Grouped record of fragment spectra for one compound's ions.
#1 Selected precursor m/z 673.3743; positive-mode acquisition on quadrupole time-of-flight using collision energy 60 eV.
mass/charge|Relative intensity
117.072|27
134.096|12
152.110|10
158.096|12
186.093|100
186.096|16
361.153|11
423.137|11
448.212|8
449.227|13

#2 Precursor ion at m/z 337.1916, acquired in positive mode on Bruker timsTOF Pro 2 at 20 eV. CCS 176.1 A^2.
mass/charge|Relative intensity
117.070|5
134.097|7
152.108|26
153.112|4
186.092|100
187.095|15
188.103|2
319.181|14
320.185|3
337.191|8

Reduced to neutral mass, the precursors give 336.1835 from 673.3743 as [2M+H]+, 336.1843 from 337.1916 as [M+H]+.
Question: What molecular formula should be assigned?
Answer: C21H24N2O2
Question: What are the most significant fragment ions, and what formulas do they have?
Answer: from the [M+H]+ precursor, 319.181 C21H23N2O+, 186.092 C12H12NO+, 152.108 C9H14NO+, 134.097 C9H12N+, 117.070 C9H9+
Question: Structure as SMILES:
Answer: O=C(CCCc1c[nH]c2ccccc12)NCC(O)Cc1ccccc1
